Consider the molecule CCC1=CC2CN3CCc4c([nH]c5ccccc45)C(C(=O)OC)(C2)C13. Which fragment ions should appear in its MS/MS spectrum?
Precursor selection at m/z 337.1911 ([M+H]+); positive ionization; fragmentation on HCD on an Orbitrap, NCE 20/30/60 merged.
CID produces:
strong (>30%): 93.0696 [C7H9+] 144.0807 [C10H10N+]
medium (5-30%): 91.0539 [C7H7+] 165.0911 [C10H13O2+] 173.1076 337.1915 [C21H25N2O2+]
weak (<5%): 95.0488 133.0646
